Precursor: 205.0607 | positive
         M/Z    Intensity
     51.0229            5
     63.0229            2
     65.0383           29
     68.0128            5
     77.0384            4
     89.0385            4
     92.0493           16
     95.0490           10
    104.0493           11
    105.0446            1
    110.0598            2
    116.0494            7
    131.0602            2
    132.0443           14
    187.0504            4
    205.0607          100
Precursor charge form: [M+H]+. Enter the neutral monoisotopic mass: 204.0535. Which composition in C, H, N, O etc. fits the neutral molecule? C10H8N2O3. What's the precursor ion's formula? C10H9N2O3+. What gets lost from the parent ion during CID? H2O (water) to 187.0504. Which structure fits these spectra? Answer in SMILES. c1(=O)cc(C(=O)O)[nH]n1-c1ccccc1. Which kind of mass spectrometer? Orbitrap ID-X, MSn scans merged into one pseudo-MS2. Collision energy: merged NCE 20/40/60.
